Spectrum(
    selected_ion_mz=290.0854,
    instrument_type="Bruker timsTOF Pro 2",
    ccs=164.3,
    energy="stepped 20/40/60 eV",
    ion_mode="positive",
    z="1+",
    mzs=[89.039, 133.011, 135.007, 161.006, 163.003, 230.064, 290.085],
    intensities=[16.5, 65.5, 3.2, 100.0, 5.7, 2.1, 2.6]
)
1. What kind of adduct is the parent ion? [M+H]+
2. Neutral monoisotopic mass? 289.0773
3. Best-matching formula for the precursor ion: C15H16NO3S+
4. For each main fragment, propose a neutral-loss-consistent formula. 161.006 C9H5OS+, 133.011 C8H5S+
5. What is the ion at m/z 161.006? C9H5OS+
6. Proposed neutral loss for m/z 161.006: C6H11NO2
7. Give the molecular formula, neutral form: C15H15NO3S
8. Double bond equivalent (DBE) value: 9
9. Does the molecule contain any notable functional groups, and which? ester; amide; methoxy; benzene ring; pyrrolidine; thiophene
10. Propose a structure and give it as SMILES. COC(=O)C1CCCN1C(=O)c1ccc2sccc2c1
11. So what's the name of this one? methyl 1-(1-benzothiophene-5-carbonyl)pyrrolidine-2-carboxylate
